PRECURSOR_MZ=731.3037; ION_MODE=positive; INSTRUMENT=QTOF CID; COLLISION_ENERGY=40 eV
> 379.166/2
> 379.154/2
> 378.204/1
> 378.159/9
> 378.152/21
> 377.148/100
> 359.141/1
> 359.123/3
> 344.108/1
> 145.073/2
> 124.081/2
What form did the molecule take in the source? [2M+Na]+. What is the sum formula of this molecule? C20H22N2O4. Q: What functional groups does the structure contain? ester; methoxy; benzene ring; pyridine; imidazole. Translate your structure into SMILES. COc1cc(C(=O)OCc2cn3cc(C)ccc3n2)ccc1OC(C)C.
